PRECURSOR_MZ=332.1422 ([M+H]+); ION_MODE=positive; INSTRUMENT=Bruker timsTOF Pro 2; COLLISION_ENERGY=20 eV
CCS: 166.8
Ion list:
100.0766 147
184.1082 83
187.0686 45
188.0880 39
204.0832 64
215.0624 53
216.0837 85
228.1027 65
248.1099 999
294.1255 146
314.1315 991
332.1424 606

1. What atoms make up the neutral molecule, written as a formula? C14H19F2N3O4
2. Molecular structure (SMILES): COC1CC(c2nc(C)no2)N(C(=O)C(F)(F)C2(O)CCC2)C1
